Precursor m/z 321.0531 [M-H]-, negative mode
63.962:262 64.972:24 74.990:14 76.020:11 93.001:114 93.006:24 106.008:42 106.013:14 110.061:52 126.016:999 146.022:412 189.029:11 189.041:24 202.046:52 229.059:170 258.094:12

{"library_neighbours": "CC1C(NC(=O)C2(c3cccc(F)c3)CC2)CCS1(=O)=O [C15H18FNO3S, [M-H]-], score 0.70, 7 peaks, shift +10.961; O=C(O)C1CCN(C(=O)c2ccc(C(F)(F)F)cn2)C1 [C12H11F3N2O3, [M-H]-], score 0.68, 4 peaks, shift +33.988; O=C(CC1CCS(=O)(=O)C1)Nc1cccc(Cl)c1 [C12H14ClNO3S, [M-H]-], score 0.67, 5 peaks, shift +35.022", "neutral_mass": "322.0599", "formula": "C12H13F3N2O3S", "smiles": "CC1C(NC(=O)c2cccc(C(F)(F)F)n2)CCS1(=O)=O", "instrument": "Bruker timsTOF Pro 2", "collision_energy": "40 eV", "ccs": "169.1"}
